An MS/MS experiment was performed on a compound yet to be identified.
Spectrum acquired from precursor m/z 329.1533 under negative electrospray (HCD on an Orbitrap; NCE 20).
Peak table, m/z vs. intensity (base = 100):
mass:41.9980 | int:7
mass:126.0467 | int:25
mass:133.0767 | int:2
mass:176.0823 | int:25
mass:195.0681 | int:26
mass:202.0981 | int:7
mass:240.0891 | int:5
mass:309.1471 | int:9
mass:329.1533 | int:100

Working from [M-H]-: M = 329.1533 + 1.0073 = 330.1606 Da.
Against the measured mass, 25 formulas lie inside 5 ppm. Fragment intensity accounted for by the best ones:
C16H19FN6O +0.4 ppm, 100%
C8H21ClF2N10 -0.4 ppm, 67%
C13H20F2N6O2 -3.0 ppm, 72%
C11H19F5N6 +4.4 ppm, 63%
C14H24FN4O2P -4.6 ppm, 63%
Top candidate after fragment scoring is C16H19FN6O at +0.4 ppm with RDBE 10.
Peak-by-peak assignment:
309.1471 C16H17N6O-, loss of hydrogen fluoride (FH)
202.0981 C11H12N3O-, loss of C5H6FN3
176.0823 C9H10N3O-, loss of C7H8FN3
126.0467 C5H5FN3-, loss of C11H13N3O
41.9980 CNO-, loss of C15H18FN5; cyanate
The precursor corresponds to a C16H19FN6O species with structure Cc1ncnc(N2CCN(C(=O)c3cc(C4CC4)[nH]n3)CC2)c1F.
